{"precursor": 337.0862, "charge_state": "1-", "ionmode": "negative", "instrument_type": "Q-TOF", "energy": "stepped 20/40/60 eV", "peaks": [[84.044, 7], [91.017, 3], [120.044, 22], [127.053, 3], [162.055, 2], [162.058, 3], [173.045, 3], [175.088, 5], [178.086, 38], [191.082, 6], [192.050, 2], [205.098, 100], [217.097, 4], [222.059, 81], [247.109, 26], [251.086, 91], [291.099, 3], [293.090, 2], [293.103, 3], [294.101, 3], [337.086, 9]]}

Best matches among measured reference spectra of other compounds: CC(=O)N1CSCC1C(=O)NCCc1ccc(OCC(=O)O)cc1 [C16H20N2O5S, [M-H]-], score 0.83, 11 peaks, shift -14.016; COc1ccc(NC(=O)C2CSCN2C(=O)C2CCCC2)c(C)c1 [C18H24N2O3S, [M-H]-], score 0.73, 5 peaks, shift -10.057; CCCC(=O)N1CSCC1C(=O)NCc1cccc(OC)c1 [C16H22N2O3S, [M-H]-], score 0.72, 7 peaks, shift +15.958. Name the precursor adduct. [M-H]-. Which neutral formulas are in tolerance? C18H15ClN4O (+0.1 ppm), C15H18N2O5S (-0.5 ppm), C18H20ClFOS (+8.1 ppm), C11H9F3N10 (-8.6 ppm); 96 CHNOPSFCl formulas within 10 ppm. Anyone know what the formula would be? C15H18N2O5S. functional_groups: carboxylic acid, amide, methoxy, thioether, benzene ring. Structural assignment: c1c(CNC(=O)C2CSCN2C(C)=O)ccc(OC)c1C(=O)O.
